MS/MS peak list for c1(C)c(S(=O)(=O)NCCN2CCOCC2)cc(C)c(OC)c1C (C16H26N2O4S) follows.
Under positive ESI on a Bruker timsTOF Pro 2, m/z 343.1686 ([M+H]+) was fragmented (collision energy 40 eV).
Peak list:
strong (>30%): 114.0920 149.0973 100.0765 121.1022 119.0864 105.0707
medium (5-30%): 91.0547 131.0868
Ion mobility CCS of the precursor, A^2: 181.7
